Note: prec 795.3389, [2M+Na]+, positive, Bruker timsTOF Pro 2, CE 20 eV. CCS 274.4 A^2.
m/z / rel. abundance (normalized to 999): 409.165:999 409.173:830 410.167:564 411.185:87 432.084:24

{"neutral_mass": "386.1754", "formula": "C20H23FN4O3", "precursor_ion": "C40H46F2N8NaO6+", "fragments": "409.165 C20H23FN4NaO3+"}
